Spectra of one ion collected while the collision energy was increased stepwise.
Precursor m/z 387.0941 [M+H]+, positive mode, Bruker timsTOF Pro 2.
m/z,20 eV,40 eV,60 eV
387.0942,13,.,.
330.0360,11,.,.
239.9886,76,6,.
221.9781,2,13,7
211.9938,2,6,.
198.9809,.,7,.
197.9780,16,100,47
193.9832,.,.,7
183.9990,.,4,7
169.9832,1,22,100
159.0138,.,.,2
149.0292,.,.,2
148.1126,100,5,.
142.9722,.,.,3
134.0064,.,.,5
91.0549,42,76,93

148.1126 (C10H14N+) dominates at low energy and 169.9832 (C7H5ClNS+) at high energy.
Question: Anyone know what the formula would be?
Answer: C20H19ClN2O2S
Question: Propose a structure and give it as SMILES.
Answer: O=C1Nc2cc(Cl)ccc2SC1CC(=O)N(Cc1ccccc1)C1CC1
